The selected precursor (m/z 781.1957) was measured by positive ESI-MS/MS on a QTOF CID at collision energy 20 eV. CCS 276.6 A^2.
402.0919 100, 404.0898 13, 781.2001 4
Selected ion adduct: [2M+Na]+
Proposed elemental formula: C17H21N3O3S2
What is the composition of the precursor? C34H42N6NaO6S4+
